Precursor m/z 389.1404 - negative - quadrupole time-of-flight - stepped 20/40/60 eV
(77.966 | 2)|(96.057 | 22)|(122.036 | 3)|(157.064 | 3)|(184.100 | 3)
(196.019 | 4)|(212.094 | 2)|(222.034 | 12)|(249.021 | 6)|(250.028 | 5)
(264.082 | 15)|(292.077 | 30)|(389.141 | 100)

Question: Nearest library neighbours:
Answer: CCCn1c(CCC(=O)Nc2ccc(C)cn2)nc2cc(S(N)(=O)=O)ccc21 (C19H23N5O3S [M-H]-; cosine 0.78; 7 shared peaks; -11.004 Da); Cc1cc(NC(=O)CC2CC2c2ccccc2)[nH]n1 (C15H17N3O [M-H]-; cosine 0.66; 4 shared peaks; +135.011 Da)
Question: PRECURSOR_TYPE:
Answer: [M-H]-
Question: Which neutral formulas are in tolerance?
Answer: C17H22N6O3S (+0.7 ppm), C21H24ClFN2O2 (-8.6 ppm), C20H23F5S (+9.3 ppm); 134 CHNOPSFCl formulas within 10 ppm
Question: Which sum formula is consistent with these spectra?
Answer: C17H22N6O3S
Question: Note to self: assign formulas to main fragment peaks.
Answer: 292.077 C13H14N3O3S-; 264.082 C12H14N3O2S-; 250.028 C10H8N3O3S-; 222.034 C9H8N3O2S-; 196.019 C7H6N3O2S-; 122.036 C5H4N3O-; 96.057 C4H6N3-
Question: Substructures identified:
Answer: amide, sulfonamide, benzene ring, imidazole, pyrazole
Question: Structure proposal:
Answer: CCCn1c(CCC(=O)Nc2cc(C)n[nH]2)nc2cc(S(N)(=O)=O)ccc21
